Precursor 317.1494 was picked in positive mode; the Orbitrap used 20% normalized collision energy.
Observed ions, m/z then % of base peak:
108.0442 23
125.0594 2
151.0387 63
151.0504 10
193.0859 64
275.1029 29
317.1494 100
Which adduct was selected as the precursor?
[M+H]+
What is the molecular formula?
C17H20N2O4
Connectivity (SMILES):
COc1cc(C(=O)NN=Cc2ccc(C)o2)ccc1OC(C)C
